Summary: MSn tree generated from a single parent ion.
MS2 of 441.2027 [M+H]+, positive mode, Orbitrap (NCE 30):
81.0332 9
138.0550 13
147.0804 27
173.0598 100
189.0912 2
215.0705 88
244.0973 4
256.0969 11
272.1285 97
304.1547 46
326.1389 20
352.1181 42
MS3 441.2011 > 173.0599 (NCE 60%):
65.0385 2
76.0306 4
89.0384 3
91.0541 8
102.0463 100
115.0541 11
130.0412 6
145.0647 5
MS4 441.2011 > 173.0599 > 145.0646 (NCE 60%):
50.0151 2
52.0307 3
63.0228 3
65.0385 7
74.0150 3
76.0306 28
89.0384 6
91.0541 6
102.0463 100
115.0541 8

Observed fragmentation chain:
C24H29N2O6+ -(C13H20N2O4)-> C11H9O2+ -(CO)-> C10H9O+
{"formula": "C24H28N2O6", "smiles": "c1cc(C2C(C(=O)NCCCOC)CCC(=O)N2c2ccc3c(c2)OCO3)ccc1OC", "name": "1-(2H-1,3-BENZODIOXOL-5-YL)-2-(4-METHOXYPHENYL)-N-(3-METHOXYPROPYL)-6-OXOPIPERIDINE-3-CARBOXAMIDE"}
